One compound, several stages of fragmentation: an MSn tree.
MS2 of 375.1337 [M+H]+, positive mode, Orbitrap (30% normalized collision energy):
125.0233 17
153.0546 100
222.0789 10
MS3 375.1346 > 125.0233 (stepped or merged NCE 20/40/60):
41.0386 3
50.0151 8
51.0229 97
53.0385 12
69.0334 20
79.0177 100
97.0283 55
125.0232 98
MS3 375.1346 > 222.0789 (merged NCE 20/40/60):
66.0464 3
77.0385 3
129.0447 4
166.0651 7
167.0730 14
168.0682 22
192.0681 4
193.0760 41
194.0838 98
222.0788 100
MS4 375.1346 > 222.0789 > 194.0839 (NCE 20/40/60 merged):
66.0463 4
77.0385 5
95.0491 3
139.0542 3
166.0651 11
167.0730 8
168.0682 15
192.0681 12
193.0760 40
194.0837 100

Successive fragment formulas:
C22H19N2O4+ -(C16H14N2O)-> C6H5O3+
C22H19N2O4+ -(C8H9O3)-> C14H10N2O+ -(CO)-> C13H10N2+
Q: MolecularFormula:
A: C22H18N2O4
Q: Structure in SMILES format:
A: CCOC(=O)c1ccc(COc2ccc(-c3cnc4ccccc4n3)cc2)o1
